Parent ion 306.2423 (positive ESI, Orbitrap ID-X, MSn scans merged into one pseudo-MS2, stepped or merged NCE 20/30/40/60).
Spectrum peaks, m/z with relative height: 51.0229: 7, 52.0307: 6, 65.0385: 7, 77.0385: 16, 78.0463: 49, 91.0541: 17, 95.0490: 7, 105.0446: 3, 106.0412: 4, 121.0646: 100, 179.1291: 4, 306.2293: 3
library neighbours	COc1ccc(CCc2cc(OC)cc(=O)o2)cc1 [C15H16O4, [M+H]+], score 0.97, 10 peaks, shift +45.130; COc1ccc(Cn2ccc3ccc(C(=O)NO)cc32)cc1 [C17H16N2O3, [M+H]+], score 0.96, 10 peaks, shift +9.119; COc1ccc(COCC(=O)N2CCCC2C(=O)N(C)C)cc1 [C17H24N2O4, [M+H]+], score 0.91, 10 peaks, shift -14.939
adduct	[M+H]+
neutral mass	305.2355
formula	C19H31NO2
diagnostic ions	121.0646 = methoxybenzyl; 91.0541 = benzyl/tropylium; 77.0385 = phenyl
smiles	COc1ccc(CNC2CC(C(C)C)OC(C(C)C)C2)cc1
